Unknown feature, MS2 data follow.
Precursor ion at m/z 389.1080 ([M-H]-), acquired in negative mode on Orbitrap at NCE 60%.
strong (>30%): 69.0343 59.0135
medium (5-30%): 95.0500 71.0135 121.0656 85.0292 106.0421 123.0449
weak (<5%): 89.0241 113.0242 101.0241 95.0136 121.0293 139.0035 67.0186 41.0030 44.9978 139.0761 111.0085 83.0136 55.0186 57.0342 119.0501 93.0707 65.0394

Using [M-H]-, the arithmetic 389.1080 + 1.0073 gives 390.1153 Da for M.
Formula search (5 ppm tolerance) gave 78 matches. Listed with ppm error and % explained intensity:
C15H17F3N4O5 +0.4 ppm, 100%
C13H14N10O5 +1.1 ppm, 100%
C17H23FO7S +1.1 ppm, 100%
C16H22O11 -2.4 ppm, 100%
Equal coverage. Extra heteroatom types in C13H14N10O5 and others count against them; C16H22O11 stands (-2.4 ppm, RDBE 6).
Explained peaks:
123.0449 C7H7O2-, loss of C9H14O9
121.0656 C8H9O-, loss of C8H12O10
106.0421 C7H6O-, loss of C9H15O10
95.0500 C6H7O-, loss of C10H14O10
89.0241 C3H5O3-, loss of C13H16O8
85.0292 C4H5O2-, loss of C12H16O9
71.0135 C3H3O2-, loss of C13H18O9
69.0343 C4H5O-, loss of C12H16O10
59.0135 C2H3O2-, loss of C14H18O9; acetate or sugar cross-ring ion
Fragments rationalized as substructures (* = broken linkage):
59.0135 *CC(=O)O
These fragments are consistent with Secologanoside, C16H22O11 (C=CC1C(OC2OC(CO)C(O)C(O)C2O)OC=C(C(=O)O)C1CC(=O)O).
What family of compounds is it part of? Terpene glycosides
